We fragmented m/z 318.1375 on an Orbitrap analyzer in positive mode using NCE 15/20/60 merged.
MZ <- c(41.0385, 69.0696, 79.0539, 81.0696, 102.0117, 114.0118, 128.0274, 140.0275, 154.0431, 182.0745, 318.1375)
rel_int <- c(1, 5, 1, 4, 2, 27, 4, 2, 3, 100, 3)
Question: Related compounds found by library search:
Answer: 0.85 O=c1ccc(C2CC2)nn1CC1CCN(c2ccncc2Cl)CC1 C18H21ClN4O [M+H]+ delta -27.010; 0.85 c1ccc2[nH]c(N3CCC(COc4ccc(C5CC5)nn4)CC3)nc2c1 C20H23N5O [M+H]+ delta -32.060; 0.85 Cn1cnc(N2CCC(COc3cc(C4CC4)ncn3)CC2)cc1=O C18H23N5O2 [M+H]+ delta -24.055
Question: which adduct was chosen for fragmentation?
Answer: [M+H]+
Question: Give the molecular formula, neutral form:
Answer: C15H19N5OS
Question: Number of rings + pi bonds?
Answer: 9
Question: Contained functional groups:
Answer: piperidine
Question: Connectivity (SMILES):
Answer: c1nnc(N2CCC(COc3ccc(C4CC4)nn3)CC2)s1
